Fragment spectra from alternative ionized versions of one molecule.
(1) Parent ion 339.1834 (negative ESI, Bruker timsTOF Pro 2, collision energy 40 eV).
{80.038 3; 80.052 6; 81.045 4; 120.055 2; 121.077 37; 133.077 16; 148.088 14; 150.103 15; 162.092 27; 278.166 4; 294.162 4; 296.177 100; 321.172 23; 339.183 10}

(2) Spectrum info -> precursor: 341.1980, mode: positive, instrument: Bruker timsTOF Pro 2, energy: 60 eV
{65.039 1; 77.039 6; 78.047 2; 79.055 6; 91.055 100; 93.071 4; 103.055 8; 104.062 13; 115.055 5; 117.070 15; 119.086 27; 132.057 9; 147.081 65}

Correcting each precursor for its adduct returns 340.1907 from 339.1834 as [M-H]-, 340.1907 from 341.1980 as [M+H]+.
1. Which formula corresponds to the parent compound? C19H24N4O2
2. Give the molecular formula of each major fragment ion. from the [M+H]+ precursor, 147.081 C10H11O+; 119.086 C9H11+; 117.070 C9H9+; 104.062 C8H8+; 91.055 C7H7+
3. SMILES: c1(C2CCCN(C(=O)c3ccc(C(C)C)cc3)C2)cc(C(N)=O)[nH]n1
